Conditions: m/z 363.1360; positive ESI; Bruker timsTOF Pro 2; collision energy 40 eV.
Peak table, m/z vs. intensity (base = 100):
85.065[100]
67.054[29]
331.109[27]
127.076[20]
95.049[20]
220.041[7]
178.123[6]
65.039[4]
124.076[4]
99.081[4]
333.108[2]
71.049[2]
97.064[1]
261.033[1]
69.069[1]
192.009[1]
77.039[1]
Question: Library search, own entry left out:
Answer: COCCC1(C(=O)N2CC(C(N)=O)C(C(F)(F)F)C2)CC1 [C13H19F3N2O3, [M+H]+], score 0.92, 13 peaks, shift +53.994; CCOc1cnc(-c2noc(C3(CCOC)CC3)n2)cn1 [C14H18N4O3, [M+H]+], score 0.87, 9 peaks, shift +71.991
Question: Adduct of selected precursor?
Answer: [M+H]+
Question: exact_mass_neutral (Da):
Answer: 362.1276
Question: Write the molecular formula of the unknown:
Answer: C16H21F3N2O2S
Question: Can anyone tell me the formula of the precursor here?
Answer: C16H22F3N2O2S+
Question: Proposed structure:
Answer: COCCC1(C(=O)N2CCC(c3nc(C(F)(F)F)cs3)CC2)CC1
Question: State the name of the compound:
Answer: 1-[1-(2-methoxyethyl)cyclopropanecarbonyl]-4-[4-(trifluoromethyl)-1,3-thiazol-2-yl]piperidine
